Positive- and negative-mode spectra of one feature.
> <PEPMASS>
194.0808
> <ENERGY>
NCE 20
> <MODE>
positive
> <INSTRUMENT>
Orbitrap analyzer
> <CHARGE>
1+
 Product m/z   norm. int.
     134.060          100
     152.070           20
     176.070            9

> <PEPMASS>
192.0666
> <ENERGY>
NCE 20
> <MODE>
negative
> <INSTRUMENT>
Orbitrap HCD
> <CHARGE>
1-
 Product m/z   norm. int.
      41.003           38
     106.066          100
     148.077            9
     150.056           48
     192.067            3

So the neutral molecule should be 193.0735 from 194.0808 as [M+H]+, 193.0739 from 192.0666 as [M-H]-.
Which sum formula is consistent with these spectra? C10H11NO3. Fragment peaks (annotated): from the [M+H]+ precursor, 176.070 C10H10NO2+; 152.070 C8H10NO2+; 134.060 C8H8NO+. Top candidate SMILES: CC(=O)N(C)c1ccccc1C(=O)O.
